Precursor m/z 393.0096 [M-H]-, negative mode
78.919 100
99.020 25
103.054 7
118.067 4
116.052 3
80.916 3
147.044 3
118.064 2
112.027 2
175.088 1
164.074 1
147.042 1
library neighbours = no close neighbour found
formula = C16H15BrN2O5
fragments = 118.067 C8H8N-, 116.052 C8H6N-, 103.054 C8H7-, 99.020 C3H3N2O2-, 78.919 Br-
smiles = O=C(CNC(=O)c1ccc(Br)o1)NC(Cc1ccccc1)C(=O)O
instrument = Bruker timsTOF Pro 2
collision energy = 60 eV
ccs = 184.6
